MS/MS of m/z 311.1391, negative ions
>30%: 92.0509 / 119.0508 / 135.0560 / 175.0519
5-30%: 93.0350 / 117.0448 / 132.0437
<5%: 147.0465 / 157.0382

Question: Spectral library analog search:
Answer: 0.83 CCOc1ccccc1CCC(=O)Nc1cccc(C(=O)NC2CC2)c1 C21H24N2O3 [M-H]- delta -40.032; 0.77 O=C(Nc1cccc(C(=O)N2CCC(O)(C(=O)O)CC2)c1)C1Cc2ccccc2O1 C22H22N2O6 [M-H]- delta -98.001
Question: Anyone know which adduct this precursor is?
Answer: [M-H]-
Question: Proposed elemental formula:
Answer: C18H20N2O3
Question: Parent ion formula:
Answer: C18H19N2O3-
Question: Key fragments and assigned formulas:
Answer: 175.0519 C9H7N2O2-; 147.0465 C9H7O2-; 135.0560 C7H7N2O-; 132.0437 C8H6NO-; 119.0508 C8H7O-; 117.0448 C7H5N2-; 93.0350 C6H5O-; 92.0509 C6H6N-
Question: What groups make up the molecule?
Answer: amide; benzene ring
Question: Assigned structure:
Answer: CCOc1ccccc1CCC(=O)Nc1cccc(C(N)=O)c1
Question: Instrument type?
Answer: Bruker timsTOF Pro 2
Question: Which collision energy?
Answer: 60 eV
Question: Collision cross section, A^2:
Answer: 179.9
